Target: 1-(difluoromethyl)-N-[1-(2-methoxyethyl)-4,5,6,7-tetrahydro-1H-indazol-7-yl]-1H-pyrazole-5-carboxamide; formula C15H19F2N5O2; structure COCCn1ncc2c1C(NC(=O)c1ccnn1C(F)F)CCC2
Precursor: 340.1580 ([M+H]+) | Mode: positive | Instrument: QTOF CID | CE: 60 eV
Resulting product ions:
77.0391|37
80.0503|29
94.0656|52
107.0624|70
120.0813|29 [C8H10N+]
121.0769|100
147.0923|56
149.1080|59
